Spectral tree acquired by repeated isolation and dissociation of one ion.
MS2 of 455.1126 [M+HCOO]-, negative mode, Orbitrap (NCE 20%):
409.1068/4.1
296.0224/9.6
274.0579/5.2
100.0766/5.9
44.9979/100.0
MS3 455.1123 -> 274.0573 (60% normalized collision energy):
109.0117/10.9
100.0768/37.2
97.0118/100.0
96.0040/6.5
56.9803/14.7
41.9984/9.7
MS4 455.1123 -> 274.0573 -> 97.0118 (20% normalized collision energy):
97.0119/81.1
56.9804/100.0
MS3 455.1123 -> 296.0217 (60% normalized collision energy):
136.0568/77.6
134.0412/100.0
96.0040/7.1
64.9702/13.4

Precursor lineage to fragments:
C20H24FN2O5S2- -(C9H8FNO2)-> C11H16NO3S2- -(C6H11NO3S)-> C5H5S-
C20H24FN2O5S2- -(C7H13NO3)-> C13H11FNO2S2-
FORMULA: C19H23FN2O3S2
SMILES: CC(C)(C)C(=O)NCCc1ccc(S(=O)(=O)N2CCc3cc(F)ccc32)s1
